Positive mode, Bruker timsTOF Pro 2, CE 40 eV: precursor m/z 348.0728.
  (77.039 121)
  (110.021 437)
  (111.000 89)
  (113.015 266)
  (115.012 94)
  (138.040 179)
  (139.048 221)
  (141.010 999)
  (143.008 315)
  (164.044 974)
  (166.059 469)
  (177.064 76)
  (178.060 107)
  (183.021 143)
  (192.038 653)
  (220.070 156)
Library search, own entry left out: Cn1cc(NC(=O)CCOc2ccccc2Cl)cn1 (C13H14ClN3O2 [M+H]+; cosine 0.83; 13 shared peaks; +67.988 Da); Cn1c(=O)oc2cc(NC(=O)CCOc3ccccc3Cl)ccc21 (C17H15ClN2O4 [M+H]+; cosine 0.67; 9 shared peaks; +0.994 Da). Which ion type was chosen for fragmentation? [M+H]+. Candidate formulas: C14H13ClF3N3O2 (+2.0 ppm), C11H18N5O2PS2 (+4.5 ppm), C10H20ClFN3O3PS (+5.7 ppm), C13H19ClN3O2PS (+9.0 ppm); 98 CHNOPSFCl formulas within 10 ppm. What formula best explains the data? C14H13ClF3N3O2. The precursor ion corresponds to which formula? C14H14ClF3N3O2+. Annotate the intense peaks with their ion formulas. 183.021 C9H8ClO2+, 166.059 C5H7F3N3+, 164.044 C5H5F3N3+, 141.010 C7H6ClO+, 113.015 C6H6Cl+. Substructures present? amide; benzene ring; pyrazole; trifluoromethyl; aryl chloride. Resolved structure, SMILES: O(CCC(=O)Nc1cnn(CC(F)(F)F)c1)c1ccccc1Cl.
